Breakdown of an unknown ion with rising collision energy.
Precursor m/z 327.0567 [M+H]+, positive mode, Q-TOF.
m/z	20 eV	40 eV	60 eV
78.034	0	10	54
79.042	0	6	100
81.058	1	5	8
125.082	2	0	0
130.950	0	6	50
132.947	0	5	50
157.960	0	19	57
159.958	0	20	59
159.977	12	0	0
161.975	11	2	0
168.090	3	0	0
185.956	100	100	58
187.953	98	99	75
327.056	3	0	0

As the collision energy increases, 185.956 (C6H5BrNO+) gives way to 79.042 (C5H5N+) as the dominant ion.
formula	C11H15BrN6O
smiles	CCCC(NC(=O)c1cc(Br)cn1C)c1nnn[nH]1
